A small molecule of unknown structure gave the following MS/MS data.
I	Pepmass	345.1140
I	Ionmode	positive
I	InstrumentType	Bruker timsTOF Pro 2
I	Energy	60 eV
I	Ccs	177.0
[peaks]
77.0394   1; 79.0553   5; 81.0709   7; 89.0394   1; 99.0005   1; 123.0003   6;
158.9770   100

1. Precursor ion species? [M+H]+
2. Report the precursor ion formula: C16H23Cl2N2O2+
3. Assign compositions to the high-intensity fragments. 158.9770 C7H5Cl2+; 123.0003 C7H4Cl+; 81.0709 C6H9+; 79.0553 C6H7+
4. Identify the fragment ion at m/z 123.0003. C7H4Cl+
5. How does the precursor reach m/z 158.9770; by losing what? C9H18N2O2
6. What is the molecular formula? C16H22Cl2N2O2
7. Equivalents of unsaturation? 6
8. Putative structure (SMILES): CC(CNC(=O)NC1CCC(O)CC1)c1c(Cl)cccc1Cl
